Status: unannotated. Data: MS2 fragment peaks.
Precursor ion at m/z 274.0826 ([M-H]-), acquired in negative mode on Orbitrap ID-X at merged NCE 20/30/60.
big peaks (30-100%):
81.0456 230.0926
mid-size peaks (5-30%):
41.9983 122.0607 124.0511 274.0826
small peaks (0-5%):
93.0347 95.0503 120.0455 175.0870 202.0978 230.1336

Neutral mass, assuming [M-H]-: 274.0826 + 1.0073 = 275.0899 Da.
How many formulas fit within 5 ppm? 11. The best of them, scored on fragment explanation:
C10H17ClF3NO2 -0.4 ppm, 63%
C11H15F2N3OS -1.9 ppm, 40%
C13H13N3O4 -2.7 ppm, 98%
Peak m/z 81.0456 is consistent with C4H5N2-, a subformula of C13H13N3O4 but not of C10H17ClF3NO2.
Preferred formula C13H13N3O4 -- -2.7 ppm, RDBE 9, strongest fragment support.
Identify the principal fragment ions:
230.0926 C12H12N3O2-, loss of carbon dioxide (CO2)
202.0978 C11H12N3O-, loss of C2O3
124.0511 C5H6N3O-, loss of C8H6O3
122.0607 C7H8NO-, loss of C6H4N2O3
81.0456 C4H5N2-, loss of C9H7NO4
41.9983 CNO-, loss of C12H12N2O3; cyanate
Cleavage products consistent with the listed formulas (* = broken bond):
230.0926 *C1c2ccoc2CCN1C(=O)c1cnc(C)[nH]1
124.0511 *N(*)C(=O)c1cnc(C)[nH]1
122.0607 *C1c2ccoc2CCN1*
81.0456 *c1cnc(C)[nH]1
Compound: 5-(2-methyl-1H-imidazole-4-carbonyl)-4H,5H,6H,7H-furo[3,2-c]pyridine-4-carboxylic acid. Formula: C13H13N3O4. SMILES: Cc1ncc(C(=O)N2CCc3occc3C2C(=O)O)[nH]1.
